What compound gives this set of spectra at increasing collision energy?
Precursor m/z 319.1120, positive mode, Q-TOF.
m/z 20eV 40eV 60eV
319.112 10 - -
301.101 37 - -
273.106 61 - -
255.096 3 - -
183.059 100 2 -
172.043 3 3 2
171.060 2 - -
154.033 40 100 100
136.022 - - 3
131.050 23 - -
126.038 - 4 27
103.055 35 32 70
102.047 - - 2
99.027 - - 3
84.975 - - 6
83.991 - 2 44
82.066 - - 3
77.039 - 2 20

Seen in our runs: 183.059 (C8H11N2OS+) tops the low-energy scan, 154.033 (C7H8NOS+) tops the high-energy scan.
State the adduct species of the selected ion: [M+H]+
What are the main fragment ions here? 301.101 C16H17N2O2S+; 273.106 C15H17N2OS+; 183.059 C8H11N2OS+; 154.033 C7H8NOS+; 131.050 C9H7O+; 126.038 C6H8NS+; 103.055 C8H7+; 83.991 C3H2NS+
Molecular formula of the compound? C16H18N2O3S
Structure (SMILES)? c1cccc(C(CNC(=O)c2csc(C(C)C)n2)C(=O)O)c1
